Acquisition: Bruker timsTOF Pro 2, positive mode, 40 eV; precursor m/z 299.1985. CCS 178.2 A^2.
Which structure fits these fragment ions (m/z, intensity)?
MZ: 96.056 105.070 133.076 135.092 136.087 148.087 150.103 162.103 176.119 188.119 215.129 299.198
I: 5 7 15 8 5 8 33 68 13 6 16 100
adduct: [M+H]+
formula: C16H22N6
smiles: Cc1cc(N2CCC(c3cc(N)[nH]n3)CC2)nc(C2CC2)n1
